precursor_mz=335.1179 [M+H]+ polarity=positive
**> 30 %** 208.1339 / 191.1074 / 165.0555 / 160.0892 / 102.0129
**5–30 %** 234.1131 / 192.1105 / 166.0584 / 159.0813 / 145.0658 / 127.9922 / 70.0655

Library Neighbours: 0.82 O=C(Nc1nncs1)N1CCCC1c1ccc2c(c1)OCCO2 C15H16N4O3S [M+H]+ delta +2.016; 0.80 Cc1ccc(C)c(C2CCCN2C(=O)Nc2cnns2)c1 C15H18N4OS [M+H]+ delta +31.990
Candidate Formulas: C23H14N2O (0.0 ppm), C15H18N4O3S (+2.0 ppm), C17H19ClN2O3 (+6.6 ppm); 77 CHNOPSFCl formulas within 10 ppm
Formula: C15H18N4O3S
Precursor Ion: C15H19N4O3S+
Name: 2-(3,4-dimethoxyphenyl)-N-(1,3,4-thiadiazol-2-yl)pyrrolidine-1-carboxamide
Smiles: c1c(C2CCCN2C(=O)Nc2nncs2)ccc(OC)c1OC
Instrument: Bruker timsTOF Pro 2
Collision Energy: 20/40/60 eV combined
Ccs: 174.3
